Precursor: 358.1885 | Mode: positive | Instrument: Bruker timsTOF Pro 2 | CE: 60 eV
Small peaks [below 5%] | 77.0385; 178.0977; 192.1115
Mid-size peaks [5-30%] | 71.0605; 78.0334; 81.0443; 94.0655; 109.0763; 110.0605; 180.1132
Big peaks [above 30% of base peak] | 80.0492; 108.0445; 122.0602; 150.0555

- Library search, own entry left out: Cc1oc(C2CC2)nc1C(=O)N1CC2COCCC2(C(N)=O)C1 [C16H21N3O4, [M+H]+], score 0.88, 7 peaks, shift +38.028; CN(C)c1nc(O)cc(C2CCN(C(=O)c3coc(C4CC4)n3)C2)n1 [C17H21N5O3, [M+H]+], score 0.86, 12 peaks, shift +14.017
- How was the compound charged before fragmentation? [M+H]+
- Formulas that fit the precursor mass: C18H23N5O3 (+3.2 ppm), C17H27NO7 (+6.9 ppm), C15H25ClFN7 (-8.9 ppm); 44 CHNOPSFCl formulas within 10 ppm
- Give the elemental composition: C18H23N5O3
- Can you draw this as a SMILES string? Cc1oc(C2CC2)nc1C(=O)N1CCC(c2cc(O)nc(N(C)C)n2)C1
